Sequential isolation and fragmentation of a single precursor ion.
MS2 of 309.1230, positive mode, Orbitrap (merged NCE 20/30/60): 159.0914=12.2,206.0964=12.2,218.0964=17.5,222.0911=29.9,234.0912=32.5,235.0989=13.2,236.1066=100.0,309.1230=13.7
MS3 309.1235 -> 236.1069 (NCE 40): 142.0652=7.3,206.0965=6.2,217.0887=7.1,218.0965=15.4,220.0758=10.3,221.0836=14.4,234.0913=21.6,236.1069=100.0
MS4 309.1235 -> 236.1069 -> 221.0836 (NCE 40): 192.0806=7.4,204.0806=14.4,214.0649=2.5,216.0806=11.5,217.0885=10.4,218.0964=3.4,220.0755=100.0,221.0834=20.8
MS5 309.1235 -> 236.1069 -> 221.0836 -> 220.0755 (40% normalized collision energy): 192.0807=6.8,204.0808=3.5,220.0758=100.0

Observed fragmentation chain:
C18H17N2O3+ -(C2H3NO2)-> C16H14NO+ -(CH3)-> C15H11NO+ -(H)-> C15H10NO+
Adduct	[M+H]+
Formula	C18H16N2O3
Smiles	O=C(O)C1Cc2c([nH]c3ccccc23)C(c2ccc(O)cc2)N1
